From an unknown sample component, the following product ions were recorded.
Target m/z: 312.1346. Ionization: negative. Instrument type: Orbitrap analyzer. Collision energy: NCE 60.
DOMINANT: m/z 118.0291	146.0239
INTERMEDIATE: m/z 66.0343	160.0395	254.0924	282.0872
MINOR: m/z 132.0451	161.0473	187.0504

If [M-H]- is correct, the neutral compound is 312.1346 + 1.0073 = 313.1419 Da.
With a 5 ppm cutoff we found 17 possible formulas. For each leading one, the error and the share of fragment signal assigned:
C11H20N7O2P +0.9 ppm, 94%
C17H19N3O3 -2.4 ppm, 100%
C10H16FN9O2 +2.5 ppm, 94%
C10H19N9OS -4.6 ppm, 43%
The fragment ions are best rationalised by C17H19N3O3 (delta -2.4 ppm, RDBE 10).
Proposed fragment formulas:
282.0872 C15H12N3O3-, loss of C2H6
254.0924 C14H12N3O2-, loss of C3H6O
187.0504 C10H7N2O2-, loss of C7H11NO
161.0473 C9H7NO2-, loss of C8H11N2O
160.0395 C9H6NO2-, loss of C8H12N2O
118.0291 C7H4NO-, loss of C10H14N2O2
66.0343 C4H4N-, loss of C13H14N2O3
Interpreted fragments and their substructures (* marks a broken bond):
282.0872 *Oc1cc2cc(C(=O)NCCn3cccc3)[nH]c2cc1O*
66.0343 *n1cccc1
Our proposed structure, C(CNC(=O)c1cc2cc(OC)c(OC)cc2[nH]1)n1cccc1, matches the formula C17H19N3O3.
